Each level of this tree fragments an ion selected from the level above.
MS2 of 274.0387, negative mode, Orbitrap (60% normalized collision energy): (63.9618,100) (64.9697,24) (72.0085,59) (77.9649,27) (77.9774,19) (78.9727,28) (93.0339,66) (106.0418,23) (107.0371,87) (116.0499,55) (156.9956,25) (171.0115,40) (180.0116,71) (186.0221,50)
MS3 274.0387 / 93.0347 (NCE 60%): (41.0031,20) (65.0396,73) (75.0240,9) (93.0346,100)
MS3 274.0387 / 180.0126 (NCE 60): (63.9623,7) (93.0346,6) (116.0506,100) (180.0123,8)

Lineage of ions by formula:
C10H12NO6S-, minus C4H7NO5S gives C6H5O-
C10H12NO6S-, minus C2H6O4 gives C8H6NO2S-
Precursor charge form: [M-H]-
Identify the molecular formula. C10H13NO6S
Which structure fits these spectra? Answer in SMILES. C(O)C(NS(=O)(=O)c1ccccc1OC)C(=O)O
Identify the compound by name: (2R)-3-hydroxy-2-(2-methoxybenzenesulfonamido)propanoic acid
